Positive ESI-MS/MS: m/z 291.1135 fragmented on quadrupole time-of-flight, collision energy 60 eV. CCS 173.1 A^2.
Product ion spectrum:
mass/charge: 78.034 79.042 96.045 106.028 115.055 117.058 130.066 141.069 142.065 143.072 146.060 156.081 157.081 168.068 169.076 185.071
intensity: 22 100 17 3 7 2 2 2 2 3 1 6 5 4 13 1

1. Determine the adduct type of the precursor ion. [M+H]+
2. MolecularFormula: C18H14N2O2
3. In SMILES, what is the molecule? O=C(Nc1cccc(Oc2ccccc2)c1)c1ccncc1
